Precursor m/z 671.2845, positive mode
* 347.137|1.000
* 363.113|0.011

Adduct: [2M+Na]+
Neutral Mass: 324.1474
Formula: C19H20N2O3
Fragments: 347.137 C19H20N2NaO3+
Rdbe: 11
Instrument: Bruker timsTOF Pro 2
Collision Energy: 20 eV
Ccs: 249.1
